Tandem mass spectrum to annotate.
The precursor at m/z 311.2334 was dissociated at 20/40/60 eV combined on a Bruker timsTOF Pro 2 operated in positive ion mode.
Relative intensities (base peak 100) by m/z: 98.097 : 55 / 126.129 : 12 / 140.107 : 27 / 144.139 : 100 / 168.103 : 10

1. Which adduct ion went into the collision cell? [M+H]+
2. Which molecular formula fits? C17H30N2O3
3. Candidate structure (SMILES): CCCC1(CO)CCN(C(=O)C2(NC(C)=O)CCCCC2)C1
